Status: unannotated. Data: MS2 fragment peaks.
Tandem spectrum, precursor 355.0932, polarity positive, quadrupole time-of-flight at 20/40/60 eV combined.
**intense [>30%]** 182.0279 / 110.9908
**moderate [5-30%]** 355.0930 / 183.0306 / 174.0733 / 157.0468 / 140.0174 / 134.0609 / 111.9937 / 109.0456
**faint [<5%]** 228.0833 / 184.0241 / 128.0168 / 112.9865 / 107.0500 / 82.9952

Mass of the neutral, [M+H]+ basis: 355.0932 - 1.0073 = 354.0859 Da
formula_candidates=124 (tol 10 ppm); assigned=C16H16F2N2O3S; error=+2.7 ppm; rdbe=9
Key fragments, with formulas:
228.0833 C11H12F2NO2+, loss of C5H5NOS
174.0733 C8H10F2NO+, loss of C8H7NO2S
157.0468 C8H7F2O+, loss of C8H10N2O2S
82.9952 C4H3S+, loss of C12H14F2N2O3
Candidate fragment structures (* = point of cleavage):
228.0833 *CCC(=O)NCc1ccccc1OC(F)F
174.0733 *NCc1ccccc1OC(F)F
157.0468 *Cc1ccccc1OC(F)F
82.9952 *c1ccsc1
The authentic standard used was N-{[2-(difluoromethoxy)phenyl]methyl}-3-[(thiophen-3-yl)formamido]propanamide, C16H16F2N2O3S, SMILES O=C(CCNC(=O)c1ccsc1)NCc1ccccc1OC(F)F.
